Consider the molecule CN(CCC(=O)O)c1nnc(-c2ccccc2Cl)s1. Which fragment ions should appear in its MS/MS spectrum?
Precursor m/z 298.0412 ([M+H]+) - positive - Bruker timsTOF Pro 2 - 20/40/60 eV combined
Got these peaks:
s 30-100%: 137.0029, 194.9782, 238.0207, 280.0313, 298.0419
m 5-30%: 102.0344, 165.0216, 226.0205
